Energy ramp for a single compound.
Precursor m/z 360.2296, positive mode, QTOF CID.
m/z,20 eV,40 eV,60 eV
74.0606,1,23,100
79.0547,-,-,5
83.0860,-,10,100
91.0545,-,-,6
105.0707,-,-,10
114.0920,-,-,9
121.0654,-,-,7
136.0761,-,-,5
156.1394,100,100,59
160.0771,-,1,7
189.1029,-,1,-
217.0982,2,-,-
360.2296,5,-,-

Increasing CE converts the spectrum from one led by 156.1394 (C9H18NO+) to one led by 74.0606 (C3H8NO+).
Precursor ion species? [M+H]+
Formula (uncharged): C20H29N3O3
In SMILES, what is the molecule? Cc1cc(C)cc(OCc2noc(CN(CCO)C3CCCCC3)n2)c1
Annotated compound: 2-[cyclohexyl({3-[(3,5-dimethylphenoxy)methyl]-1,2,4-oxadiazol-5-yl}methyl)amino]ethan-1-ol
